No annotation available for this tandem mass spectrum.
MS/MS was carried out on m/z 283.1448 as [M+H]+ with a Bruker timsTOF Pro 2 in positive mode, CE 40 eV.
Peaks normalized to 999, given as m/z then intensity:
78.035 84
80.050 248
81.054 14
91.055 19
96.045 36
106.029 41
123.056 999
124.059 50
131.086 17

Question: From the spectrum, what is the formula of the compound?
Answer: C17H18N2O2
Question: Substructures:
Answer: amide, benzene ring, pyridine
Question: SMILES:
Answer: O=C(NC1(c2ccccc2)CCOCC1)c1cccnc1
